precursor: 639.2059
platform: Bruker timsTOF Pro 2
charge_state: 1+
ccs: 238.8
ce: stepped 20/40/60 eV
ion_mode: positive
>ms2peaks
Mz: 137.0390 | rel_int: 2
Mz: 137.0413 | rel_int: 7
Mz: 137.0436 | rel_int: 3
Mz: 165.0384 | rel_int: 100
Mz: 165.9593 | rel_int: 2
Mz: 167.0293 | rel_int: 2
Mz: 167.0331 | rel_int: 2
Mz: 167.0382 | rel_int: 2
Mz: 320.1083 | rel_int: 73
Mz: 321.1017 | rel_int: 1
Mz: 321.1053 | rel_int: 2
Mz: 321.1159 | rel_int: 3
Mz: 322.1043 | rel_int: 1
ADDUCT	[2M+H]+
FORMULA	C15H17N3O3S
SMILES	CSc1ccc(C)c(C(=O)N2CCOCC2c2ncon2)c1
NAME	4-[2-methyl-5-(methylsulfanyl)benzoyl]-3-(1,2,4-oxadiazol-3-yl)morpholine
